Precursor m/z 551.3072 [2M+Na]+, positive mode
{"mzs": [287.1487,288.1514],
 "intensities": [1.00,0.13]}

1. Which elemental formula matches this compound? C13H20N4O2
2. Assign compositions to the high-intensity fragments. 287.1487 C13H20N4NaO2+
3. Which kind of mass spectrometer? Bruker timsTOF Pro 2
4. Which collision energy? 20 eV
5. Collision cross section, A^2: 245.7
